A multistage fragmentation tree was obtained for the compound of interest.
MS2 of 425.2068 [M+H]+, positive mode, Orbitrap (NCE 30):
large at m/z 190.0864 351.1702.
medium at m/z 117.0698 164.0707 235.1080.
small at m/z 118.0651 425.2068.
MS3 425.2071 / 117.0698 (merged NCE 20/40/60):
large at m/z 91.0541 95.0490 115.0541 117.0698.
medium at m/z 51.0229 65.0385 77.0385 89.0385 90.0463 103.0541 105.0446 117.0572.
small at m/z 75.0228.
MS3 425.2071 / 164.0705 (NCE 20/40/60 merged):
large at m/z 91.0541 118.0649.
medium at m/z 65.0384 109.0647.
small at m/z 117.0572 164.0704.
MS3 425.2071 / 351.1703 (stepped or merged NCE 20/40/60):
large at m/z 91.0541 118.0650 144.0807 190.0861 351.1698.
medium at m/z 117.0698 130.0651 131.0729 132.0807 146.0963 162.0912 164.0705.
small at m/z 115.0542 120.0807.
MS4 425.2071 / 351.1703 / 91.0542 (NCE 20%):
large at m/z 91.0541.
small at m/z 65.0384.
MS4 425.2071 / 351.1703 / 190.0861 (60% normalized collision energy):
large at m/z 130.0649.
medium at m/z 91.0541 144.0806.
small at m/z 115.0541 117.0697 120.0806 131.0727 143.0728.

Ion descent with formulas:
C24H29N2O5+, minus C15H20N2O5 gives C9H9+
C24H29N2O5+, minus C15H19NO3 gives C9H10NO2+
C24H29N2O5+, minus C3H6O2 gives C21H23N2O3+, minus C14H16N2O3 gives C7H7+
C24H29N2O5+, minus C3H6O2 gives C21H23N2O3+, minus C10H11NO gives C11H12NO2+
1. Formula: C24H28N2O5
2. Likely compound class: Organic acids and derivatives > Carboxylic acids and derivatives > Amino acids, peptides, and analogues
3. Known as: benazepril
4. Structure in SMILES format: CCOC(=O)C(CCc1ccccc1)NC1CCc2ccccc2N(CC(=O)O)C1=O
